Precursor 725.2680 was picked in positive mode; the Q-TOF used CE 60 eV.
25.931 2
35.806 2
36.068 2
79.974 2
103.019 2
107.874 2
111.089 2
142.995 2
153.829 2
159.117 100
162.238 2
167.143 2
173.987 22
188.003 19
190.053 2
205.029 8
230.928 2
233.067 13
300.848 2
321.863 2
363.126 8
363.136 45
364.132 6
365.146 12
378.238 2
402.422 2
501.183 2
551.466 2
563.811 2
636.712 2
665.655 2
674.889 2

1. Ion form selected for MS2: [2M+H]+
2. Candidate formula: C18H22N2O4S
3. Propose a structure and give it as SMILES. C1CCC(NC(=O)c2coc(S(=O)(=O)NC)c2)(c2cccc(C)c2)C1
